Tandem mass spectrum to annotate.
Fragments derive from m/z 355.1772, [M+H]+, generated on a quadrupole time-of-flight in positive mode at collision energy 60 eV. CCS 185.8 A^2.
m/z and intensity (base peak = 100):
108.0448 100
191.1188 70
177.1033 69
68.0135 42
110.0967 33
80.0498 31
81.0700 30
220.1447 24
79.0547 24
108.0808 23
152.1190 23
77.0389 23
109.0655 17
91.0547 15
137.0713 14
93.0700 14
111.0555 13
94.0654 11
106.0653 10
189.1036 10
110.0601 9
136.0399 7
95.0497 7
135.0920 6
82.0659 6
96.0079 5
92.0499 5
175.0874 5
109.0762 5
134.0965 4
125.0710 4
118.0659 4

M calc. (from [M+H]+): 355.1772 - 1.0073 = 354.1699 Da
Within 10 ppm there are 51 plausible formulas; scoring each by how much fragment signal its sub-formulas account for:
C12H22N10OS +0.1 ppm, 100%
C16H23FN4O4 -1.2 ppm, 100%
C19H22N4O3 +2.1 ppm, 100%
C17H27N2O4P -2.6 ppm, 100%
C18H27ClN2O3 -3.1 ppm, 100%
Candidate C19H22N4O3 preferred (+2.1 ppm, RDBE 11); candidates such as C12H22N10OS achieve the same coverage only with more heteroatom kinds.
Sub-formulas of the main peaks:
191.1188 C11H15N2O+, loss of C8H8N2O2
177.1033 C10H13N2O+, loss of C9H10N2O2
110.0967 C7H12N+, loss of C12H11N3O3
108.0448 C6H6NO+, loss of C13H17N3O2
81.0700 C6H9+, loss of C13H14N4O3
80.0498 C5H6N+, loss of C14H17N3O3
68.0135 C3H2NO+, loss of C16H21N3O2
Portions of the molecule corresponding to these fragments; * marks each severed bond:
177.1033 *C1CCCC1(*)c1nnc(C2CC2)o1
110.0967 *N1CC2CCCC2(*)C1
108.0448 *c1conc1C1CC1
68.0135 *c1conc1*
Hence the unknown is O=C(c1conc1C1CC1)N1CC2CCCC2(c2nnc(C3CC3)o2)C1, corresponding to C19H22N4O3.
